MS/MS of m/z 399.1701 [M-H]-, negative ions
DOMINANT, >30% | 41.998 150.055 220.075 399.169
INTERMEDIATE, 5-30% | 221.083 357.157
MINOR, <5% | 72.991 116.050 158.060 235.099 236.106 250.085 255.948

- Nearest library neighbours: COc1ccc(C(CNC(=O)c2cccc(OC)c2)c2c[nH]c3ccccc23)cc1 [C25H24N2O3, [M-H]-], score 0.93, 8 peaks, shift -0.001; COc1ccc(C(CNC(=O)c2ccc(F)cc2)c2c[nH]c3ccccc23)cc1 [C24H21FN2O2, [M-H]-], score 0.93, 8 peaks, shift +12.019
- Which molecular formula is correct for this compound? C25H24N2O3
- Which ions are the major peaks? 250.085 C16H12NO2-, 236.106 C16H14NO-, 221.083 C15H11NO-, 220.075 C15H10NO-, 158.060 C10H8NO-, 150.055 C8H8NO2-, 116.050 C8H6N-, 41.998 CNO-
- What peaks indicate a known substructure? 41.998 = cyanate
- To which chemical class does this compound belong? Alkaloids and derivatives / Amaryllidaceae alkaloids
- Detected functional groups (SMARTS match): amide, methoxy, benzene ring, indole
- Annotated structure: COc1ccc(C(=O)NCC(c2ccc(OC)cc2)c2c[nH]c3ccccc23)cc1
- MS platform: Orbitrap ID-X
- CE: merged NCE 20/30/60
